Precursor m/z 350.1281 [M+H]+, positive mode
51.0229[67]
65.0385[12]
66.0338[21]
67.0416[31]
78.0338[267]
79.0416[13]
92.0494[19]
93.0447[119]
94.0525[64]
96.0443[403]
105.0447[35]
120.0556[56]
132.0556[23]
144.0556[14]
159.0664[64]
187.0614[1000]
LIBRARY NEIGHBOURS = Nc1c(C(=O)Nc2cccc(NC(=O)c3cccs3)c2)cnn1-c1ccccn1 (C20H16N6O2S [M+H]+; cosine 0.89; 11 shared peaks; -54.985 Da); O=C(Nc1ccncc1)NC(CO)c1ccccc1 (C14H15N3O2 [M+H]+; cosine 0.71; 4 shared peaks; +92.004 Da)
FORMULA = C15H19N5O3S
FRAGMENTS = 187.0614 C9H7N4O+, 159.0664 C8H7N4+, 96.0443 C5H6NO+, 78.0338 C5H4N+, 51.0229 C4H3+
GROUPS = amide; sulfone; pyridine; pyrazole
SMILES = CCN(C(=O)c1cnn(-c2ccccn2)c1N)C1CCS(=O)(=O)C1
INSTRUMENT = Orbitrap ID-X, MSn scans merged into one pseudo-MS2
COLLISION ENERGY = merged NCE 15/20/40/60
